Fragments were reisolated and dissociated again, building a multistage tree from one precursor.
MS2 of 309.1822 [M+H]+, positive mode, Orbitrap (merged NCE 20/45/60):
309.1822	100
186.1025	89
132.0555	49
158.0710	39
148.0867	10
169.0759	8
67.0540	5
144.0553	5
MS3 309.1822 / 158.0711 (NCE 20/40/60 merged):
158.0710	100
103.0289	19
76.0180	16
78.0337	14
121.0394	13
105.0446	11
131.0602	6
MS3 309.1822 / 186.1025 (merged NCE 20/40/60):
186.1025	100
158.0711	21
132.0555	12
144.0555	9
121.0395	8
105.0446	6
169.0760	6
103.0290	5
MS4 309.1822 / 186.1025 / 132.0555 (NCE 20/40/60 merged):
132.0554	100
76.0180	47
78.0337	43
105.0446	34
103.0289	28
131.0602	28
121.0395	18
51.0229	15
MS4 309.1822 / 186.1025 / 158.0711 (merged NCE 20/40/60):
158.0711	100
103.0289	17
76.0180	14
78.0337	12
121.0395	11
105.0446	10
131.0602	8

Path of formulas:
C17H21N6+, minus C8H13N3 gives C9H8N3+
C17H21N6+, minus C6H9N3 gives C11H12N3+, minus C4H6 gives C7H6N3+
C17H21N6+, minus C6H9N3 gives C11H12N3+, minus C2H4 gives C9H8N3+
Question: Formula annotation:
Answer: C17H20N6
Question: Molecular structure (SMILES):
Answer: Cc1cnc(N(C)C2CCCN(c3ncccc3C#N)C2)nc1
